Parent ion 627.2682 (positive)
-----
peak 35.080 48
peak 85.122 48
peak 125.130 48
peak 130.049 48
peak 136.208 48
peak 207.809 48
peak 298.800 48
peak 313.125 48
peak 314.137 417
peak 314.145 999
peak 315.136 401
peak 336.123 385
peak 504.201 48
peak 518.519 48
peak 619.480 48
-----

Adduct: [2M+H]+
Formula: C18H19NO4
Smiles: O=C(Cc1ccoc1)N1CCCC1c1cccc2c1OCCO2
Instrument: Bruker timsTOF Pro 2
Collision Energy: 20 eV
Ccs: 229.9
